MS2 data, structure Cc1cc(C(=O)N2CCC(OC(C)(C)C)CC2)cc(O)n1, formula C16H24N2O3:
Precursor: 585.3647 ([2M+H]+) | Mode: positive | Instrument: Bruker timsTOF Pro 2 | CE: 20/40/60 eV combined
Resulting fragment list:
- +, <5%: 177.067 [C9H9N2O2+]
- ++, 5-30%: 136.041 [C7H6NO2+], 219.113 [C12H15N2O2+]
- +++, >30%: 237.124 [C12H17N2O3+], 293.186 [C16H25N2O3+]
CCS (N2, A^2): 260.5
